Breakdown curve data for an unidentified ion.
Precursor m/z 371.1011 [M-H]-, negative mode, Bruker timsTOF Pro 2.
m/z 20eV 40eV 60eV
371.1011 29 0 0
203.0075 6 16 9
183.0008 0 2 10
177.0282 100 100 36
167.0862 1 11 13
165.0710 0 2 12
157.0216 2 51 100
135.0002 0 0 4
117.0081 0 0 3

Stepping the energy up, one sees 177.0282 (C6H4F3N2O-) lose its lead to 157.0216 (C6H3F2N2O-).
Top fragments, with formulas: 203.0075 C7H2F3N2O2-; 183.0008 C7HF2N2O2-; 177.0282 C6H4F3N2O-; 167.0862 C13H11-; 165.0710 C13H9-; 157.0216 C6H3F2N2O-. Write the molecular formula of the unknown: C20H15F3N2O2. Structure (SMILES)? O=C(Nc1cc(C(F)(F)F)c[nH]c1=O)C(c1ccccc1)c1ccccc1.
